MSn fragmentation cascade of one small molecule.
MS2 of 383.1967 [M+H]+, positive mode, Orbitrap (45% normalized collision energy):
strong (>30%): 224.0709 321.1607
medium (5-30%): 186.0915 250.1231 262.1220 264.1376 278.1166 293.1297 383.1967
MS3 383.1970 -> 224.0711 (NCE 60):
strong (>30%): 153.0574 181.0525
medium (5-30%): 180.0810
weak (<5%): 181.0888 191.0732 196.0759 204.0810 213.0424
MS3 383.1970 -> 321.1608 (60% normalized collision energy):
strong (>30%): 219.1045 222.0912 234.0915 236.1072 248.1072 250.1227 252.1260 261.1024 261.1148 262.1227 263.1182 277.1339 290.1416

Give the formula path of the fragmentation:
C22H27N2O4+ -(C8H17NO2)-> C14H10NO2+
C22H27N2O4+ -(C2H6O2)-> C20H21N2O2+
Chemical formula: C22H26N2O4
Name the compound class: Alkaloids and derivatives > Corynanthean-type alkaloids
Identity: Nerbobscurine
Proposed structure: CC=C1CN2CCC34C(=Nc5ccc(OC)cc53)C2CC1C4(CO)C(=O)OC
